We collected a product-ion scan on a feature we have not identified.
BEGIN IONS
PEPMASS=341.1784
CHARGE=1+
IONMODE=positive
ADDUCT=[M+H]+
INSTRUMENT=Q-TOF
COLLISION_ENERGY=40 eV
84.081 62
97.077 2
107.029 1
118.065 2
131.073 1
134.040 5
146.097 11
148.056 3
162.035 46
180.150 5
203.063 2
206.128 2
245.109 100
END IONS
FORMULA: C19H21FN4O
SMILES: Cc1cc(C)n(CC2CCCN2C(=O)c2cc3cc(F)ccc3[nH]2)n1
